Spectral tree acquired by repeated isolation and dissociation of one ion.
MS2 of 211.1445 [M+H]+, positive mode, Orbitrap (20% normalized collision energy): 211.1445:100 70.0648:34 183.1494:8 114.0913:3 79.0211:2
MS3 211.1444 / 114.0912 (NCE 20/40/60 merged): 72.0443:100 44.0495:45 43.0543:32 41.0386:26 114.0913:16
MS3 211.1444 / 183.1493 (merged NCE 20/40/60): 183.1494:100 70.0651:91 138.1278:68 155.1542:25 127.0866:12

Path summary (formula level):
C11H19N2O2+, minus C5H7NO gives C6H12NO+
C11H19N2O2+, minus CO gives C10H19N2O+
FORMULA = C11H18N2O2
CLASS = Carboxylic acids and derivatives / Amino acids, peptides, and analogues
SMILES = CC(C)CC1NC(=O)C2CCCN2C1=O
REPORTED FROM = Streptomyces xiamenensis, Aspergillus fumigatus, Vibrio anguillarum, Trichoderma koningii and 16 more
